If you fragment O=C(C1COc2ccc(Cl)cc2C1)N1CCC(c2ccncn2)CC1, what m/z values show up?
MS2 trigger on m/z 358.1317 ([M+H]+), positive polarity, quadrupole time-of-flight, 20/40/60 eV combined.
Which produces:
103.055 16
132.060 12
139.032 20
147.093 28
162.104 9
164.119 54
167.027 24
358.132 100
CCS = 186.2
